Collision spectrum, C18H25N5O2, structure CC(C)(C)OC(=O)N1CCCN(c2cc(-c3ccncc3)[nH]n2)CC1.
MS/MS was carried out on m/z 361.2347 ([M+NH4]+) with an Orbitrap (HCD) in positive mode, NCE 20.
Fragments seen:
249.1710 = 999 <C13H21N4O+>
361.2345 = 293
58.0650 = 258 <C3H8N+>
81.0333 = 62 <C5H5O+>
168.1132 = 38
